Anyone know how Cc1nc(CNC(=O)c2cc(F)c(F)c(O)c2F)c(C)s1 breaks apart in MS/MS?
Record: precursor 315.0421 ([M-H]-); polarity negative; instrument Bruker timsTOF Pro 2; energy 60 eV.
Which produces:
strong (>30%): 127.000 [C6HF2O-] 78.999 99.006 [C5HF2-] 147.007 [C6H2F3O-]
medium (5-30%): 106.994 145.998 [C6HF3O-] 118.004 [C5HF3-] 97.997 [C5F2-] 172.003 125.991
weak (<5%): 98.000
CCS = 172.7
